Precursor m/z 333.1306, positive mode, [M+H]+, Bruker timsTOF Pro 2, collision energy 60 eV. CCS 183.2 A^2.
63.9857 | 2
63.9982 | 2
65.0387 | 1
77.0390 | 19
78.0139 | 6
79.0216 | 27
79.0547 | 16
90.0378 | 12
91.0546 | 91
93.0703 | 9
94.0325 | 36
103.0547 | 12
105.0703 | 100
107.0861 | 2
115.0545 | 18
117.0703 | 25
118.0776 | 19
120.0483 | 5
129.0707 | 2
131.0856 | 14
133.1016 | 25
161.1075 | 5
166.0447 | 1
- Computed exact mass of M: 332.1228
- What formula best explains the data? C14H24N2O3S2
- Characteristic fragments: 77.0390 = phenyl
- Sum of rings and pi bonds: 4
- Putative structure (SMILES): c1(S(=O)(=O)NCCN=S(C)(C)=O)ccc(C(C)(C)C)cc1
- What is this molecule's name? {[2-(4-tert-butylbenzenesulfonamido)ethyl]imino}dimethyl-lambda6-sulfanone
